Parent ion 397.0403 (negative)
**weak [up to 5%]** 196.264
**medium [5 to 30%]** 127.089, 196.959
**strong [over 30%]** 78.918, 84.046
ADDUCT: [M+HCOO]-
FORMULA: C15H17BrN2O3
FRAGMENTS: 196.959 C8H6BrO-, 127.089 C6H11N2O-, 84.046 C4H6NO-, 78.918 Br-
RDBE: 8
SMILES: CNC(=O)C1CCN(C(=O)C2COc3ccc(Br)cc32)C1
NAME: 1-(5-bromo-2,3-dihydro-1-benzofuran-3-carbonyl)-N-methylpyrrolidine-3-carboxamide
INSTRUMENT: Bruker timsTOF Pro 2
COLLISION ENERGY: 60 eV
CCS: 185.9
